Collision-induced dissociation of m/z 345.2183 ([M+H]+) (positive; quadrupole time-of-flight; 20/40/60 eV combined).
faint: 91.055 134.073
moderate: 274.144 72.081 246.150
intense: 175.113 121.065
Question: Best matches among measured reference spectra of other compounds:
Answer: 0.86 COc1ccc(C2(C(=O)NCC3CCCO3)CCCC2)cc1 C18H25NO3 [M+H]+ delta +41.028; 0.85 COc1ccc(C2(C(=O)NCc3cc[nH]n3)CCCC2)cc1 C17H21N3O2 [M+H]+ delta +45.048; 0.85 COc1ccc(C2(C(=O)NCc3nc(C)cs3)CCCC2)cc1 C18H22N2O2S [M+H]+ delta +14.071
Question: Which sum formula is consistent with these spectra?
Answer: C20H28N2O3
Question: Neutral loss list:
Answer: C4H9N (pyrrolidine) to 274.144
Question: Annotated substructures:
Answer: amide; methoxy; benzene ring; pyrrolidine
Question: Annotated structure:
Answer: COc1ccc(C2(C(=O)NC(C)C(=O)N3CCCC3)CCCC2)cc1
